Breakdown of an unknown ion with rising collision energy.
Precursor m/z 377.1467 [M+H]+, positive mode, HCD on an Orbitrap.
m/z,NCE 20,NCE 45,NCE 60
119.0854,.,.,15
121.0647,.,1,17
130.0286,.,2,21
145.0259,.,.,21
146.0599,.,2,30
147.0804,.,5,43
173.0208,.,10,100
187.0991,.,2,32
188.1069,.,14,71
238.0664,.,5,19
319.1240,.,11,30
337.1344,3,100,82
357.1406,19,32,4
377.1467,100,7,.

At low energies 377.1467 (C20H20F3N2O2+) dominates the spectrum; 173.0208 (C8H4F3O+) does so at high energies.
Formula: C20H19F3N2O2
Name: N-[3-methyl-4-(2-oxopiperidin-1-yl)phenyl]-2-(trifluoromethyl)benzamide
Smiles: Cc1cc(NC(=O)c2ccccc2C(F)(F)F)ccc1N1CCCCC1=O
